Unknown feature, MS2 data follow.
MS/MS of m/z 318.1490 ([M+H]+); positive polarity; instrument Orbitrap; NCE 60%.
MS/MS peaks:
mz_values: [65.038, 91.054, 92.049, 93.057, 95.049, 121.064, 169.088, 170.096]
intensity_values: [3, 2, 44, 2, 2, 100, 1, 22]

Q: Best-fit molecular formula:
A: C21H19NO2
Q: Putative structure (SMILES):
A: COc1ccc(CC(=O)N(c2ccccc2)c2ccccc2)cc1
